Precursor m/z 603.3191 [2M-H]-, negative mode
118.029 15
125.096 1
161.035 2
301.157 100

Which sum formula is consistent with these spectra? C17H22N2O3. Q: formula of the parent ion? C34H43N4O6-. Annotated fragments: 301.157 C17H21N2O3-; 118.029 C7H4NO-. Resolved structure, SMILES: C(CO)(CNC(=O)c1cc(O)cc(C#N)c1)C1CCCCC1. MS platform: Bruker timsTOF Pro 2. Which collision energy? 60 eV. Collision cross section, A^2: 237.9.
